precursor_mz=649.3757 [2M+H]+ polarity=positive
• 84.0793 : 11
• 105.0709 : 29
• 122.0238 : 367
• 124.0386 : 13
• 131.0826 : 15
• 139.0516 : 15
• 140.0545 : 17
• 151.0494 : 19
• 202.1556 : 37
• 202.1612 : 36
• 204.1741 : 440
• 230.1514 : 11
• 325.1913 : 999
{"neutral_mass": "324.1838", "formula": "C20H24N2O2", "name": "5-{4-[2-(4-methylphenyl)ethyl]piperidine-1-carbonyl}pyridin-2-ol", "smiles": "Cc1ccc(CCC2CCN(C(=O)c3ccc(O)nc3)CC2)cc1", "instrument": "Bruker timsTOF Pro 2", "collision_energy": "60 eV", "ccs": "280.0"}
